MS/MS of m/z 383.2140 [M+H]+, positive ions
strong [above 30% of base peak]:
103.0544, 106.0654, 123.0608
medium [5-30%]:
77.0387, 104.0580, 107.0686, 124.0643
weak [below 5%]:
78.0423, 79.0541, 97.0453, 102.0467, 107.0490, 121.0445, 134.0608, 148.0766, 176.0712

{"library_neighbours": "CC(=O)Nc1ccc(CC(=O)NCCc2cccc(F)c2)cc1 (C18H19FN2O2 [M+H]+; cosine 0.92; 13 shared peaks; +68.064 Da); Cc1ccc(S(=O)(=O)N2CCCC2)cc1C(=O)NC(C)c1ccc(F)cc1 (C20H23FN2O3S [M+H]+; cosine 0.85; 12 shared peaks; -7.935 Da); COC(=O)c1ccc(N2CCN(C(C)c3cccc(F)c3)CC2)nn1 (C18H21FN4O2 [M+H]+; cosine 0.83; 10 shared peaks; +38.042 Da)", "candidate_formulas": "C21H32FO3P (-1.5 ppm), C15H26N8O4 (-2.6 ppm), C23H27FN2O2 (+2.8 ppm), C20H31FN2O2S (-6.0 ppm), C14H31ClN6O4 (-7.3 ppm); 54 CHNOPSFCl formulas within 10 ppm", "formula": "C23H27FN2O2", "fragments": "123.0608 C8H8F+; 106.0654 C7H8N+; 103.0544 C8H7+; 77.0387 C6H5+", "groups": "amide, benzene ring, aryl fluoride", "smiles": "CC(=O)Nc1ccc(CC(=O)N(CCc2ccc(F)cc2)C2CCCC2)cc1", "name": "N-cyclopentyl-2-(4-acetamidophenyl)-N-[2-(4-fluorophenyl)ethyl]acetamide", "instrument": "Bruker timsTOF Pro 2", "collision_energy": "60 eV", "ccs": "197.5"}
